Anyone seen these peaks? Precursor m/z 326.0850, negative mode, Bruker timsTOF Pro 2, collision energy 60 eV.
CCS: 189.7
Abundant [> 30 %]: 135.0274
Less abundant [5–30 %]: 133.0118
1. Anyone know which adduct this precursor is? [M-H]-
2. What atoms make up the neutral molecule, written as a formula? C18H17NO3S
3. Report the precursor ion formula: C18H16NO3S-
4. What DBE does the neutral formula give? 11
5. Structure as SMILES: CN(Cc1ccc(C(=O)O)cc1)C(=O)C1CSc2ccccc21
